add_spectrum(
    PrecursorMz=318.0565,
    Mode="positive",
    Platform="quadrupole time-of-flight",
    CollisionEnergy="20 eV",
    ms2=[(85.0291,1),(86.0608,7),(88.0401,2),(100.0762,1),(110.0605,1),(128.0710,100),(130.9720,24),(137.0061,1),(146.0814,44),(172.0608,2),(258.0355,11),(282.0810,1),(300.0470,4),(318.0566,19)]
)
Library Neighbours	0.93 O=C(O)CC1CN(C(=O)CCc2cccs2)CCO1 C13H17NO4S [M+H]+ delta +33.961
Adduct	[M+H]+
Candidate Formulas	C13H16ClNO4S (+1.2 ppm), C10H18F2NO2PS2 (+2.4 ppm), C8H16FN3O5S2 (-7.3 ppm), C10H20ClNO4S2 (-9.5 ppm); 73 CHNOPSFCl formulas within 10 ppm
Formula	C13H16ClNO4S
Smiles	O=C(O)CC1CN(C(=O)CCc2ccc(Cl)s2)CCO1
